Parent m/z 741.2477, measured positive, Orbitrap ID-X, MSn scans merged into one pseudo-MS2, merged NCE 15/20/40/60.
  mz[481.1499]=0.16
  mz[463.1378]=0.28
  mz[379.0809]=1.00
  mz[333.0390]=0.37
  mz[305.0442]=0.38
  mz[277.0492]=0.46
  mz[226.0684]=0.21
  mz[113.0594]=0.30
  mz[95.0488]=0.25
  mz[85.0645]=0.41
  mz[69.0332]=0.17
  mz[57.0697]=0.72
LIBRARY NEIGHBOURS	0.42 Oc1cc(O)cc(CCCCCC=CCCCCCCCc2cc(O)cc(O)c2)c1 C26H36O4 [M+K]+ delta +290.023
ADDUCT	[M+NH4]+
NEUTRAL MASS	723.2139
FORMULA	C34H36F3NO13
CLASS	Phenylpropanoids and polyketides > Anthracyclines
NAME	Valrubicin
SMILES	CCCCC(=O)OCC(=O)C1(O)Cc2c(O)c3c(c(O)c2C(OC2CC(NC(=O)C(F)(F)F)C(O)C(C)O2)C1)C(=O)c1c(OC)cccc1C3=O
